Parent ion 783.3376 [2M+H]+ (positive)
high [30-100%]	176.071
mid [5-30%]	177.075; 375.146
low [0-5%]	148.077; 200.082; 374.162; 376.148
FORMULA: C21H21N5O3
PRECURSOR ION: C42H43N10O6+
FRAGMENTS: 375.146 C21H19N4O3+; 176.071 C10H10NO2+; 148.077 C9H10NO+
SMILES: CCC(=O)Nc1cccc(C(=O)Nc2cc(C(N)=O)ccc2-n2cc(C)cn2)c1
INSTRUMENT: Bruker timsTOF Pro 2
COLLISION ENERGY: 60 eV
CCS: 269.0
